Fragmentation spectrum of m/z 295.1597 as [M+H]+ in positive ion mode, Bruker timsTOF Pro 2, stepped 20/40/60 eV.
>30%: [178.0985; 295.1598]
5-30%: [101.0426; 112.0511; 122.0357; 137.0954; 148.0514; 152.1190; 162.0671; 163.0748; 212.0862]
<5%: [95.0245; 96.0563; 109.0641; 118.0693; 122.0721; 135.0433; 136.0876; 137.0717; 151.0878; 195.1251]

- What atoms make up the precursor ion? C14H23N4OS+
- Deduce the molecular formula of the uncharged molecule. C14H22N4OS
- 2D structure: CSC1(CNC(=O)Nc2cnc(C(C)(C)C)nc2)CC1
- Name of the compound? 1-(2-tert-butylpyrimidin-5-yl)-3-{[1-(methylsulfanyl)cyclopropyl]methyl}urea
